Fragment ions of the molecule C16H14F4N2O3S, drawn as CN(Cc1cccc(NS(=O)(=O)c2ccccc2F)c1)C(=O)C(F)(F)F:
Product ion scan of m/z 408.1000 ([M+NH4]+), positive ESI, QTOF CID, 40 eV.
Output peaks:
104.050  0.13 [C4H7FNO+]; 107.074  0.05
153.071  0.14; 173.077  0.57
180.082  0.55 [C10H11FNO+]; 183.061  0.32 [C10H9F2O+]
185.065  0.18; 198.072  0.09
199.080  0.14; 200.088  0.91 [C10H12F2NO+]
232.082  0.16; 264.049  1.00 [C13H11FNO2S+]
Ion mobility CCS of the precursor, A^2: 182.3
